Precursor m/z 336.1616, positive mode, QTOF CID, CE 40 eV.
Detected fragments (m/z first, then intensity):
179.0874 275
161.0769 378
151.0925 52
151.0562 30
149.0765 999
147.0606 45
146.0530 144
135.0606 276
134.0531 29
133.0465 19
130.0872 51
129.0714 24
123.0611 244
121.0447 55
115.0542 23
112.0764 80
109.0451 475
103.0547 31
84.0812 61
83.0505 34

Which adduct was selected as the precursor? [M+H]+. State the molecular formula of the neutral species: C18H22FNO4. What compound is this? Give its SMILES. C1CC(C(=O)N2CCCC(C(=O)O)C2)(c2cccc(F)c2)CCO1.
